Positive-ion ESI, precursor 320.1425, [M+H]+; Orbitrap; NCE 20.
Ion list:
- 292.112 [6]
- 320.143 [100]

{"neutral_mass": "319.1354", "candidate_formulas": "C16H21N3O2S (-0.7 ppm), C16H18F5N (-2.2 ppm), C10H24Cl2FN5O (+3.2 ppm), C9H24ClFN5O2P (+3.8 ppm), C13H22FN3O3S (-4.3 ppm); 22 CHNOPSFCl formulas within 5 ppm", "formula": "C16H21N3O2S", "smiles": "CCOC(=O)c1sc2ncnc(N3CCCC(C)C3)c2c1C", "name": "ethyl 5-methyl-4-(3-methyl-1-piperidinyl)thieno[2,3-d]pyrimidine-6-carboxylate"}
